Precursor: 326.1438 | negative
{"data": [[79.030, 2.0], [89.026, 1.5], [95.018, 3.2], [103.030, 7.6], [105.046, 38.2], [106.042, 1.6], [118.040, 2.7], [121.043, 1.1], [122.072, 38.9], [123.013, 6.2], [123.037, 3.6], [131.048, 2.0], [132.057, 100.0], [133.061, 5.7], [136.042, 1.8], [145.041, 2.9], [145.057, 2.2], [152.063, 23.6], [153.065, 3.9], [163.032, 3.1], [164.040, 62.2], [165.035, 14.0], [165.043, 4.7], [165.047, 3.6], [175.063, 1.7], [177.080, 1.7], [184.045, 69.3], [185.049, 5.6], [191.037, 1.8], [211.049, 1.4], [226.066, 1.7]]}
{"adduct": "[M-H]-", "neutral_mass": "327.1507", "candidate_formulas": "C15H23FN3O2P (-0.4 ppm), C14H19F2N5O2 (+1.2 ppm), C11H26ClN5O2S (+4.6 ppm), C10H26N5O3PS (+5.1 ppm), C14H22FN5OS (-5.6 ppm); 36 CHNOPSFCl formulas within 10 ppm", "formula": "C14H19F2N5O2", "precursor_ion": "C14H18F2N5O2-", "fragments": "122.072 C6H8N3-; 105.046 C6H5N2-; 103.030 C6H3N2-", "groups": "amide; pyrazole", "smiles": "CC(=O)NC(C)(C)c1noc(Cc2c(C)nn(C(F)F)c2C)n1", "name": "N-[2-(5-{[1-(difluoromethyl)-3,5-dimethyl-1H-pyrazol-4-yl]methyl}-1,2,4-oxadiazol-3-yl)propan-2-yl]acetamide", "instrument": "Bruker timsTOF Pro 2", "collision_energy": "40 eV", "ccs": "177.1"}
